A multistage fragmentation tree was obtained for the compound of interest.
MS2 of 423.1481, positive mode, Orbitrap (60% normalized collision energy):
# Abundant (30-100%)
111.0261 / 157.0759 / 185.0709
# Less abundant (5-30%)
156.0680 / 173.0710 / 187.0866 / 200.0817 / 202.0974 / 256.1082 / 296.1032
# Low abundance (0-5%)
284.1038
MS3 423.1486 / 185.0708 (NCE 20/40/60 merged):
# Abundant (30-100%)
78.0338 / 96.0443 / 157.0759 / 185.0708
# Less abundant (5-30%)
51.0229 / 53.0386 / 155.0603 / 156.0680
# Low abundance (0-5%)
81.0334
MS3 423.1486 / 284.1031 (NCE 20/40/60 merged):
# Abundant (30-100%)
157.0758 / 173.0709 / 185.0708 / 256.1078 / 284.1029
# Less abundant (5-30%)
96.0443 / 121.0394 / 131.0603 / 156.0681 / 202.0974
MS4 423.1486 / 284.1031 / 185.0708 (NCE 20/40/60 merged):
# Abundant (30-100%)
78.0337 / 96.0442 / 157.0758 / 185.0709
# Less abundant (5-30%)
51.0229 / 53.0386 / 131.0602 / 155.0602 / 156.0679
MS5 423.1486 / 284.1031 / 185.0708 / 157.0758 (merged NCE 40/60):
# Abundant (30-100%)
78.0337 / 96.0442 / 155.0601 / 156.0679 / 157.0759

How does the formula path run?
C22H23N4O3S+, minus C11H14N2O2S gives C11H9N2O+
C22H23N4O3S+, minus C7H9NS gives C15H14N3O3+, minus C4H5NO2 gives C11H9N2O+, minus CO gives C10H9N2+
Question: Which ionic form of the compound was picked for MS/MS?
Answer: [M+H]+
Question: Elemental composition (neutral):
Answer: C22H22N4O3S
Question: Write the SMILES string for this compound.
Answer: O=C1CC(C(=O)N2CCc3nc4ccccn4c(=O)c3C2)CN1CCc1cccs1
